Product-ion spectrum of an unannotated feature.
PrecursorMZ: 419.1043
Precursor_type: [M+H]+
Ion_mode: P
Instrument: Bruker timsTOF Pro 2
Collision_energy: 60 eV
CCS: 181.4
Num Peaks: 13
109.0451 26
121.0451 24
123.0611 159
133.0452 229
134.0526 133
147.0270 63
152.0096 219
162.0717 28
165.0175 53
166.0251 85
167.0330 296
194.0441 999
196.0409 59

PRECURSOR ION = C21H18F3N2O2S+
FORMULA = C21H17F3N2O2S
GROUPS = amide, benzene ring, thiazole, aryl fluoride
SMILES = c1(-c2c(C)sc(=O)n2CC(=O)N2CCCc3c(F)cc(F)cc32)ccc(F)cc1
